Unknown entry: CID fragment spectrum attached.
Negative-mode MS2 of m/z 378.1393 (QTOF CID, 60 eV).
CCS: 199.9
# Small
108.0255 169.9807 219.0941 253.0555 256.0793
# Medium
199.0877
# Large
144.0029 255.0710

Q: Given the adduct [M-H]-, what is the neutral mass? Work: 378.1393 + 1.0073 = 379.1466 Da.
Accurate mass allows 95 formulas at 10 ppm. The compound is C19H23ClFN3O2 (+0.8 ppm, 9 rings plus double bonds).
Fragment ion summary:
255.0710 C12H13ClFN2O-, loss of C7H9NO
219.0941 C12H12FN2O-, loss of C7H10ClNO
199.0877 C12H11N2O-, loss of C7H11ClFNO
144.0029 C6H4ClFN-, loss of C13H18N2O2
Fragmentation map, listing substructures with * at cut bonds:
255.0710 *N1CCC(C(=O)Nc2ccc(F)c(Cl)c2)CC1
219.0941 *c1cc(NC(=O)C2CCN(*)CC2)ccc1F
144.0029 *Nc1ccc(F)c(Cl)c1
Top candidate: N1-{bicyclo[3.1.0]hexan-3-yl}-N4-(3-chloro-4-fluorophenyl)piperidine-1,4-dicarboxamide, C19H23ClFN3O2, SMILES O=C(Nc1ccc(F)c(Cl)c1)C1CCN(C(=O)NC2CC3CC3C2)CC1
